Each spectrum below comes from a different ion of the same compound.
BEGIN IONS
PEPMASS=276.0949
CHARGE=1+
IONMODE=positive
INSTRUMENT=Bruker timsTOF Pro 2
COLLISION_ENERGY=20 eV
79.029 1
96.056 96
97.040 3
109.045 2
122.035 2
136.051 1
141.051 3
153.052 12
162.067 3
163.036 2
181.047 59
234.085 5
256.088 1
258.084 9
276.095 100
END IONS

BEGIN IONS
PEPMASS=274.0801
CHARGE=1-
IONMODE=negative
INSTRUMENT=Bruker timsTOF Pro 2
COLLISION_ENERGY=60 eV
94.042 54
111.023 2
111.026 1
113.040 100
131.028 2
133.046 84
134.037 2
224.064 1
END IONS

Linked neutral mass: 275.0876 from 276.0949 as [M+H]+; 275.0874 from 274.0801 as [M-H]-
Neutral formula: C14H11F2N3O
Major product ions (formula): from the [M+H]+ precursor, 258.084 C14H10F2N3+; 234.085 C12H10F2N3+; 181.047 C10H7F2O+; 153.052 C9H7F2+; 96.056 C4H6N3+
Structure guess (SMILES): O=C(Nc1cnccn1)C1CC1c1ccc(F)cc1F
